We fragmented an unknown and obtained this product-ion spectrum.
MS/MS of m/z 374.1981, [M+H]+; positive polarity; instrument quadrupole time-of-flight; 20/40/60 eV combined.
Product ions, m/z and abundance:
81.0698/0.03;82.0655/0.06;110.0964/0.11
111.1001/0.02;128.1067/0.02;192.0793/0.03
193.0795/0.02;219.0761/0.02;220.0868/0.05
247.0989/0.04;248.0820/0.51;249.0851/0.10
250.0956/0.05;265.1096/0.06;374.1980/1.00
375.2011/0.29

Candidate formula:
C22H23N5O
Any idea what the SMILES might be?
O=C(NC1CN2CCC1CC2)c1cn(-c2ccccc2)nc1-c1cccnc1
